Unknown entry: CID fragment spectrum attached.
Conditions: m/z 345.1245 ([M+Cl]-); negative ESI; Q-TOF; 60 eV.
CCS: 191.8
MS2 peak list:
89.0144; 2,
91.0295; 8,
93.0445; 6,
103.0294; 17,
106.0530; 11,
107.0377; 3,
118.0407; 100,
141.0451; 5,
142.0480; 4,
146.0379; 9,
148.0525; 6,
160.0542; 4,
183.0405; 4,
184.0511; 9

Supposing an [M+Cl]- ion, M works out to 345.1245 - 34.9694 = 310.1551 Da.
Taking C16H18N6O from the 33 candidates at 10 ppm (+2.9 ppm error, RDBE 11).
Working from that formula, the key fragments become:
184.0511 C10H6N3O-, loss of C6H12ClN3
148.0525 C7H6N3O-, loss of C9H12ClN3
118.0407 C6H4N3-, loss of C10H14ClN3O
106.0530 C6H6N2-, loss of C10H12ClN4O
103.0294 C6H3N2-, loss of C10H15ClN4O
93.0445 C5H5N2-, loss of C11H13ClN4O
91.0295 C5H3N2-, loss of C11H15ClN4O
Annotated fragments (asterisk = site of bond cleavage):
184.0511 *C(=O)CC(*)CNc1ccc(C#N)nc1
148.0525 *C(=O)N(C)C(*)c1nccn1C
118.0407 *Nc1ccc(C#N)nc1
106.0530 *CNc1ccc(*)nc1
Identification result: 5-({[(2R,3S)-1-methyl-2-(1-methyl-1H-imidazol-2-yl)-5-oxopyrrolidin-3-yl]methyl}amino)pyridine-2-carbonitrile (C16H18N6O) with SMILES CN1C(=O)CC(CNc2ccc(C#N)nc2)C1c1nccn1C.
